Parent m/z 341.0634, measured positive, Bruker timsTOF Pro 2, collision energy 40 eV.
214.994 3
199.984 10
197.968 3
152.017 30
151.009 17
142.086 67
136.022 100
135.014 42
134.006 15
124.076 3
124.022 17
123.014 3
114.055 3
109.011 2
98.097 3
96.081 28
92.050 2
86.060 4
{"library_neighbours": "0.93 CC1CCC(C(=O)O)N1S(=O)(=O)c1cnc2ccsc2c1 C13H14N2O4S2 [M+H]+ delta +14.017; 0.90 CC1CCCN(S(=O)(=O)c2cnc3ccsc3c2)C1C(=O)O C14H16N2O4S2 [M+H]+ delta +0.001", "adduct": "[M+H]+", "formula": "C14H16N2O4S2", "smiles": "CCC1C(C(=O)O)CCN1S(=O)(=O)c1cnc2ccsc2c1"}
